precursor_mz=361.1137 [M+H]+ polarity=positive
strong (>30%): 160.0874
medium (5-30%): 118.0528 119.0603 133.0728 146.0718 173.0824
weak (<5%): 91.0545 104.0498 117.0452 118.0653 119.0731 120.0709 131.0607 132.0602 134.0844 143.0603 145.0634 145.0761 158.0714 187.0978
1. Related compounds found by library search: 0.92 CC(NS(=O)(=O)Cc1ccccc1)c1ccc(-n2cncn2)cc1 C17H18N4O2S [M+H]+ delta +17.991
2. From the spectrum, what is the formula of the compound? C17H17FN4O2S
3. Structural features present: sulfonamide, benzene ring, aryl fluoride
4. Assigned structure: O=S(=O)(Cc1ccc(F)cc1)NC(C)c1ccc(-n2cncn2)cc1
5. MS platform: Bruker timsTOF Pro 2
6. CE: 60 eV
7. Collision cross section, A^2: 183.5
